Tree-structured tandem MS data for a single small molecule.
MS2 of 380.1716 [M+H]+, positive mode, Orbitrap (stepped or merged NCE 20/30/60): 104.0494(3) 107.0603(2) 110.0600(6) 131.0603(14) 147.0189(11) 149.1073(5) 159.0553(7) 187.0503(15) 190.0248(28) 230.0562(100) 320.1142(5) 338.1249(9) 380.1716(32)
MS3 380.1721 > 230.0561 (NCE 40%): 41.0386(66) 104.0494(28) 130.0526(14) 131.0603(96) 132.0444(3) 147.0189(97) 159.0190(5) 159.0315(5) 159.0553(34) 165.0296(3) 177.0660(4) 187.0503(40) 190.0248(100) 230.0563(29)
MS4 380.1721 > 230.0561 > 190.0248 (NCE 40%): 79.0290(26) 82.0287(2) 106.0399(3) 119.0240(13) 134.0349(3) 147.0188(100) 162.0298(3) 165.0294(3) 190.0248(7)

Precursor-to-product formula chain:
C20H22N5O3+ -(C9H14N2)-> C11H8N3O3+ -(C3H4)-> C8H4N3O3+
Formula: C20H21N5O3
Smiles: CC(C)N(Cc1ccccn1)C(=O)c1cnc2c(c1)c(=O)[nH]c(=O)n2C1CC1
